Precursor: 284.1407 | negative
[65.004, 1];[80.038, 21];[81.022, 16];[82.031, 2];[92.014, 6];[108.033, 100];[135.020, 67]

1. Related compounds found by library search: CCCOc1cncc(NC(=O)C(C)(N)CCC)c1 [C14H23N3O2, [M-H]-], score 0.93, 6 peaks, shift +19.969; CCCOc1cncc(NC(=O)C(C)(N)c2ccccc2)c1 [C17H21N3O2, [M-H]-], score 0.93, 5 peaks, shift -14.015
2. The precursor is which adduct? [M-H]-
3. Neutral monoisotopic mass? 285.1477
4. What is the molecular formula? C16H19N3O2
5. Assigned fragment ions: 135.020 C6H3N2O2-, 108.033 C5H4N2O-, 92.014 C5H2NO-, 80.038 C4H4N2-
6. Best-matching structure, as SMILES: CCCOc1cncc(NC(=O)C(N)c2ccccc2)c1
7. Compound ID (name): 2-amino-2-phenyl-N-(5-propoxypyridin-3-yl)acetamide
8. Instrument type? Bruker timsTOF Pro 2
9. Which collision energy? 60 eV
10. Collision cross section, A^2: 175.7
